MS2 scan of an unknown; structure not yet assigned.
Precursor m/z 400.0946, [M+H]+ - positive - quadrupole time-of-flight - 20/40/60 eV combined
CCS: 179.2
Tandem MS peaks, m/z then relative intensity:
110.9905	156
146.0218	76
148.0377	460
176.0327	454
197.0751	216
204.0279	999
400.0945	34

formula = C17H16F3N3O3S
smiles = O=C(Cn1cc(C(F)(F)F)ccc1=O)N1CCN(C(=O)c2cccs2)CC1
